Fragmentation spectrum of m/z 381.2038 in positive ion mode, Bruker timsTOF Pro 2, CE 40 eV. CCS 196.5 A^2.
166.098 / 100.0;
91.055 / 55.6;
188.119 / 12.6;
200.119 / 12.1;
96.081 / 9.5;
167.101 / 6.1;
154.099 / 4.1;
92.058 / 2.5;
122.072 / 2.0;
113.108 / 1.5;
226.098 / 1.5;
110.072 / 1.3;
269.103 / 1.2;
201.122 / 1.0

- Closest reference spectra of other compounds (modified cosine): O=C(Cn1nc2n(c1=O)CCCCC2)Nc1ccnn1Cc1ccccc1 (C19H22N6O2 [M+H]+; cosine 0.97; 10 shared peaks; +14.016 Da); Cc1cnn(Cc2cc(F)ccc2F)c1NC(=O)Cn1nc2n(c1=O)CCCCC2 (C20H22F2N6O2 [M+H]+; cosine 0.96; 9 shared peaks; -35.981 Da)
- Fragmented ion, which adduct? [M+H]+
- What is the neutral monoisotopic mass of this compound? 380.1961
- Candidate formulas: C20H24N6O2 (+1.2 ppm), C17H30F6S (-1.9 ppm), C15H24F4N6O (+4.6 ppm), C17H34ClN2O3P (-8.0 ppm); 64 CHNOPSFCl formulas within 10 ppm
- Neutral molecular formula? C20H24N6O2
- Assign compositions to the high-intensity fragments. 200.119 C12H14N3+; 188.119 C11H14N3+; 166.098 C8H12N3O+; 154.099 C7H12N3O+; 91.055 C7H7+
- Which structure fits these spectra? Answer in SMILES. Cc1cc(NC(=O)Cn2nc3n(c2=O)CCCCC3)n(Cc2ccccc2)n1
